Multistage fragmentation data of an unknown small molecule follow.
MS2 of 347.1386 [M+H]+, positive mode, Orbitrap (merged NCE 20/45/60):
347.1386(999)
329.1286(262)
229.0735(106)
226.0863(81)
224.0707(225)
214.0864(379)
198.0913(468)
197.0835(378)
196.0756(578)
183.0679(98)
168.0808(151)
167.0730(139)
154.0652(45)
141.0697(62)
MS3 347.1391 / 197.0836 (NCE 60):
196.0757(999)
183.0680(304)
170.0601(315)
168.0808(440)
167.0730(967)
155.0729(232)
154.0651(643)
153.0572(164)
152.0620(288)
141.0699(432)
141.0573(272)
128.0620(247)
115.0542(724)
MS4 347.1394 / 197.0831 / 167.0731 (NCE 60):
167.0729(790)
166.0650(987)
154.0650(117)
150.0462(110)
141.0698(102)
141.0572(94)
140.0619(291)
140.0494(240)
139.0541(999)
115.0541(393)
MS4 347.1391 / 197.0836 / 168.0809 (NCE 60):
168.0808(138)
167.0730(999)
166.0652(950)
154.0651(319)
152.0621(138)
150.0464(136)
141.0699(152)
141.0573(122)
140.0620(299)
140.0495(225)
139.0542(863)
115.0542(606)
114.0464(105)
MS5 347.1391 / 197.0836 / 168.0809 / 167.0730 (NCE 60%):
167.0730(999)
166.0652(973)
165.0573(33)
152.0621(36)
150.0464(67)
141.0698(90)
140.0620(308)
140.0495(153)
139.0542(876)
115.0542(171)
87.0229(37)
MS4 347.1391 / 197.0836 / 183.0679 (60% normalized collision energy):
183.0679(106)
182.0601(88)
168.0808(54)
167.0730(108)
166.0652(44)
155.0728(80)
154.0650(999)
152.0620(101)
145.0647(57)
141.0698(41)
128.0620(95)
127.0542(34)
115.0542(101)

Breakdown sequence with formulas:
C21H19N2O3+, minus C8H8NO2 gives C13H11NO+, minus CH2O gives C12H9N+
C21H19N2O3+, minus C8H8NO2 gives C13H11NO+, minus CHO gives C12H10N+, minus H gives C12H9N+
C21H19N2O3+, minus C8H8NO2 gives C13H11NO+, minus CH2 gives C12H9NO+
Question: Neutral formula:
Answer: C21H18N2O3
Question: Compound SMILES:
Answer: Cc1cccc(O)c1NC(=O)c1cncc(-c2ccc3c(c2)CCO3)c1
